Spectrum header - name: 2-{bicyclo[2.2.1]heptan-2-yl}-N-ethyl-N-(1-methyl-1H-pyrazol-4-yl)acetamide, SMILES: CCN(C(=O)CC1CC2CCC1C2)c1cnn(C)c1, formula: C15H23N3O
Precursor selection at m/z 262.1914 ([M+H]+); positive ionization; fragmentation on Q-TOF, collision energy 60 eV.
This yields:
tall, over 30%: 67.055	95.086 | medium, 5 to 30%: 65.039	68.050	77.039	79.054	81.070	83.061	91.054	93.070	95.060	96.056	109.076	109.101	110.072	124.051
